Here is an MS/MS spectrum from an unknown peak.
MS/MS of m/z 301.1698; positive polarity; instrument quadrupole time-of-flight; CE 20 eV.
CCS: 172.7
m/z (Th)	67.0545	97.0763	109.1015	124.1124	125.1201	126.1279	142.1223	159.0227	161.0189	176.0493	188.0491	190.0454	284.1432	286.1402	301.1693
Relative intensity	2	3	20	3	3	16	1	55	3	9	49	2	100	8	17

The [M+H]+ assignment implies a neutral mass of 301.1698 - 1.0073 = 300.1625 Da.
Of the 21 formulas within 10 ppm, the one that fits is C13H24N4O2S (+1.8 ppm, RDBE 4).
Proposed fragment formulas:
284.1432 C13H22N3O2S+, loss of ammonia (H3N)
188.0491 C6H10N3O2S+, loss of C7H15N
126.1279 C8H16N+, loss of C5H9N3O2S
124.1124 C8H14N+, loss of C5H11N3O2S
109.1015 C8H13+, loss of C5H12N4O2S
Substructure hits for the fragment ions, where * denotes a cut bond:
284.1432 *C1(CNS(=O)(=O)c2c(C)n[nH]c2C)CCCCCC1
188.0491 *CNS(=O)(=O)c1c(C)n[nH]c1C
126.1279 *CC1(N)CCCCCC1
124.1124 *CC1(N)CCCCCC1
Our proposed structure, Cc1n[nH]c(C)c1S(=O)(=O)NCC1(N)CCCCCC1, matches the formula C13H24N4O2S.
Other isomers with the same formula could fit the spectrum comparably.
